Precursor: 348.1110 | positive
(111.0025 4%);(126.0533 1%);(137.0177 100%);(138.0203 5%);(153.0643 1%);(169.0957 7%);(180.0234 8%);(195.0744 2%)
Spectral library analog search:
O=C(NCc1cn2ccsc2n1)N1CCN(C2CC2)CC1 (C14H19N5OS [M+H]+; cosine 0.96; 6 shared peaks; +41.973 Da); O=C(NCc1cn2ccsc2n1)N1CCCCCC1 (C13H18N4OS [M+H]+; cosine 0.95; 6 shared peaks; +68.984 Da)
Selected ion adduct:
[M+H]+
What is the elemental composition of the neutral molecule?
C13H16F3N5OS
Assign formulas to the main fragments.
180.0234 C7H6N3OS+, 169.0957 C6H12F3N2+
Report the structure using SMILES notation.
O=C(NCc1cn2ccsc2n1)N1CCN(CC(F)(F)F)CC1
Which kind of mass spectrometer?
Bruker timsTOF Pro 2
Collision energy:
40 eV
Collision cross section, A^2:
179.8
